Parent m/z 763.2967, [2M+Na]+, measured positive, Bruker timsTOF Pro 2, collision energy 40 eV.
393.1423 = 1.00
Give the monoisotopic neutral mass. 370.1529
Elemental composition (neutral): C20H22N2O5
